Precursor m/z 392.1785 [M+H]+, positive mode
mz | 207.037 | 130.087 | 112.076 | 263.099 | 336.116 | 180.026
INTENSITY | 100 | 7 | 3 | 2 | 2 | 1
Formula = C20H23F2N3O3
Precursor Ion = C20H24F2N3O3+
Smiles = CC(C)(C)n1cc(C(=O)N2CCC(C(=O)O)CC2)c(-c2ccc(F)cc2F)n1
Instrument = Bruker timsTOF Pro 2
Collision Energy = 40 eV
Ccs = 194.2
